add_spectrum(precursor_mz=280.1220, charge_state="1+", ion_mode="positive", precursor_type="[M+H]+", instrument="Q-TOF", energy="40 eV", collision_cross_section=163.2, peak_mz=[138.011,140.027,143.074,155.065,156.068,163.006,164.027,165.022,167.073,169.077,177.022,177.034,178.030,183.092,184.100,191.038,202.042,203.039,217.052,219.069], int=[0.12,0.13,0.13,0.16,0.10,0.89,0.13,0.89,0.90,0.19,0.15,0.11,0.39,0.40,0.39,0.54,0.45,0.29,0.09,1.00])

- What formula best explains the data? C14H18ClN3O
- Please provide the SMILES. N#Cc1cc(Cl)ccc1N1CCC(NCCO)CC1
